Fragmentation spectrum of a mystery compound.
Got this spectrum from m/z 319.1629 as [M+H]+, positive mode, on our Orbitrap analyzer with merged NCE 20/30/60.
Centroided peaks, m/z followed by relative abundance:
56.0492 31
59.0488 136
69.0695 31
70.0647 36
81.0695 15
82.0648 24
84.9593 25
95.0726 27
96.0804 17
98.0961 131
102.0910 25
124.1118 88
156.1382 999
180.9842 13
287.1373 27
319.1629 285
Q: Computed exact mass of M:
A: 318.1555
Q: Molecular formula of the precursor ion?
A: C15H22F3N2O2+
Q: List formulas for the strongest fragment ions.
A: 156.1382 C9H18NO+, 124.1118 C8H14N+, 98.0961 C6H12N+, 70.0647 C4H8N+, 69.0695 C5H9+, 59.0488 C3H7O+, 56.0492 C3H6N+
Q: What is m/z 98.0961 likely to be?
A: C6H12N+
Q: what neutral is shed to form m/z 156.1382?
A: C6H4F3NO
Q: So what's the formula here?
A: C15H21F3N2O2
Q: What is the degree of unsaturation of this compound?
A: 5
Q: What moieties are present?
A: methoxy; tertiary amine; pyridine; piperidine; trifluoromethyl
Q: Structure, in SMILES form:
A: c1(OCC2CCN(CCOC)CC2)cccc(C(F)(F)F)n1
